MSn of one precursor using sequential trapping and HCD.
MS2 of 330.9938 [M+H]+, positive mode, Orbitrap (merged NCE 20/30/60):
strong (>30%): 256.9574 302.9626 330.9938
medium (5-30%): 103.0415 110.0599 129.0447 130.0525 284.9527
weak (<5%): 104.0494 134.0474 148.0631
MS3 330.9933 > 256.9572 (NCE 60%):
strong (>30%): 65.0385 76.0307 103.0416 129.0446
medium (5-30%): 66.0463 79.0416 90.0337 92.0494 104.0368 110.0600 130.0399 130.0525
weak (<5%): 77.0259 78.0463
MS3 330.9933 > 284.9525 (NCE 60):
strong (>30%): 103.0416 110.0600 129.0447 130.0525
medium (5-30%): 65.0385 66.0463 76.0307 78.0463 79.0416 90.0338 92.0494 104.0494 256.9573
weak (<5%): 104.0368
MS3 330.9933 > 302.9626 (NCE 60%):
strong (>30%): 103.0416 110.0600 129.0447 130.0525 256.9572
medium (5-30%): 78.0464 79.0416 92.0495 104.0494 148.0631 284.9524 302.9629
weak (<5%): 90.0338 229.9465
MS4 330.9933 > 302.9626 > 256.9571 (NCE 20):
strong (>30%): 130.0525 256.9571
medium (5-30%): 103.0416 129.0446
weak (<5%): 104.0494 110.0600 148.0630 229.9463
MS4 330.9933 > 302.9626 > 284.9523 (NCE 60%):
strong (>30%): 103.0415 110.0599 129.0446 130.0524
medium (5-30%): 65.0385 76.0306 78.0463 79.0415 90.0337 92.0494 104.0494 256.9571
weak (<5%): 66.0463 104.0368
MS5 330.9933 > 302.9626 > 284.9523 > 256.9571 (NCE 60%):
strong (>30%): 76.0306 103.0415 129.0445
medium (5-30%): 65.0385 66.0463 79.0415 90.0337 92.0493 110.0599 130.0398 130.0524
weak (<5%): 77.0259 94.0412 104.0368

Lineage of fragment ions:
C11H12IN2O2+ -(C3H6O2)-> C8H6IN2+
C11H12IN2O2+ -(C2H6O)-> C9H6IN2O+
C11H12IN2O2+ -(C2H4)-> C9H8IN2O2+ -(CH2O2)-> C8H6IN2+
C11H12IN2O2+ -(C2H4)-> C9H8IN2O2+ -(H2O)-> C9H6IN2O+ -(CO)-> C8H6IN2+
1. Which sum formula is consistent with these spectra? C11H11IN2O2
2. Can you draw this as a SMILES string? CCOC(=O)c1nc2cc(C)ccn2c1I
